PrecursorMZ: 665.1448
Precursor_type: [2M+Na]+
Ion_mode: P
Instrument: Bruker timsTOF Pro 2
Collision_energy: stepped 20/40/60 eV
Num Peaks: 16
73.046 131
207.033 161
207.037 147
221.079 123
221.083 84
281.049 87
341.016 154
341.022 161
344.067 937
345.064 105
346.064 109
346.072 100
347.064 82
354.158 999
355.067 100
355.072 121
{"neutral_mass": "321.0768", "formula": "C16H16ClNO4", "groups": "carboxylic acid, amide, benzene ring, furan, aryl chloride", "smiles": "O=C(Cc1coc2cc(Cl)ccc12)NC(CC1CC1)C(=O)O"}
